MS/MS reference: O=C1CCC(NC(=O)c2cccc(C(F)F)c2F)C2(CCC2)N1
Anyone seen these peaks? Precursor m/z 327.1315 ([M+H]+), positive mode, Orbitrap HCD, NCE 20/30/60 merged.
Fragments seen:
55.018; 0.21 C3H3O+ | 67.054; 0.07 C5H7+ | 82.065; 0.15 C5H8N+ | 84.080; 0.05 C5H10N+ | 93.070; 0.08 C7H9+ | 94.065; 0.08 C6H8N+ | 95.085; 0.10 C7H11+ | 96.080; 0.05 C6H10N+ | 110.096; 0.05 C7H12N+ | 121.065; 0.07 C8H9O+ | 138.091; 0.70 C8H12NO+ | 145.026; 0.24 C7H4F3+ | 173.021; 1.00 C8H4F3O+ | 309.121; 0.16 C16H16F3N2O+ | 310.105; 0.06 C16H15F3NO2+ | 327.131; 0.36 C16H18F3N2O2+
